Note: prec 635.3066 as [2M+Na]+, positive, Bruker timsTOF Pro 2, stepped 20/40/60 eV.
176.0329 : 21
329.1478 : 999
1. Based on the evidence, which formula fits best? C16H22N2O4
2. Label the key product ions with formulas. 329.1478 C16H22N2NaO4+
3. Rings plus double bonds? 7
4. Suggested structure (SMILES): COc1ccnc(C(=O)NCC(C(=O)O)C2CCCCC2)c1
5. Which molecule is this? 2-cyclohexyl-3-[(4-methoxypyridin-2-yl)formamido]propanoic acid
